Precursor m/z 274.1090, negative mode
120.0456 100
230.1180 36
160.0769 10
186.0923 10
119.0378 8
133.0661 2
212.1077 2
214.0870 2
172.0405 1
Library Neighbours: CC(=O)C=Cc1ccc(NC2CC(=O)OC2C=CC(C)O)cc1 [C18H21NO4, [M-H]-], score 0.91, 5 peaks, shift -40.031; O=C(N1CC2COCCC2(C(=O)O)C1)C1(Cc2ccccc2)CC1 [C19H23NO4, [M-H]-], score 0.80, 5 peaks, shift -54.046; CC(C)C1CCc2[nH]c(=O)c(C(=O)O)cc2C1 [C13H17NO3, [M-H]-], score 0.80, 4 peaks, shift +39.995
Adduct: [M-H]-
Neutral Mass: 275.1158
Candidate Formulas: C8H17N7O2S (-0.6 ppm), C10H20F3NO2S (-1.5 ppm), C15H17NO4 (+1.9 ppm), C16H13N5 (-3.0 ppm), C10H18ClN5O2 (+5.0 ppm); 9 CHNOPSFCl formulas within 5 ppm
Formula: C15H17NO4
Neutral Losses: CO2 (carbon dioxide) to 230.1180
Rdbe: 8
Class: Benzene and substituted derivatives / Benzoyl derivatives
Smiles: CC(O)C=CC1OC(=O)CC1Nc1ccc(C=O)cc1
Name: Obscurolide A2
Instrument: Orbitrap ID-X
Collision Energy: NCE 30
